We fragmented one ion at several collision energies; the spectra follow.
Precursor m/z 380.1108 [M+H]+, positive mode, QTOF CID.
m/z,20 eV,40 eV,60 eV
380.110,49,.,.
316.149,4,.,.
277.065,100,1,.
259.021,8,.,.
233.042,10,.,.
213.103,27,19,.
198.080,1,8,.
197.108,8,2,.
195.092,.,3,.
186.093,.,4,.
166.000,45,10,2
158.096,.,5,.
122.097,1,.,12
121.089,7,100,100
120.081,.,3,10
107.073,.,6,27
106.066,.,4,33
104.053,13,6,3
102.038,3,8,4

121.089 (C8H11N+) becomes the base peak at high energy, while 277.065 (C13H13N2O3S+) holds that role at low energy.
fragments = 277.065 C13H13N2O3S+; 213.103 C13H13N2O+; 166.000 C4H8NO2S2+; 122.097 C8H12N+; 121.089 C8H11N+; 107.073 C7H9N+; 106.066 C7H8N+; 104.053 C4H10NS+
formula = C17H21N3O3S2
name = N-(2,3-dimethylphenyl)-4-(thiomorpholine-4-sulfonyl)-1H-pyrrole-2-carboxamide
smiles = Cc1cccc(NC(=O)c2cc(S(=O)(=O)N3CCSCC3)c[nH]2)c1C
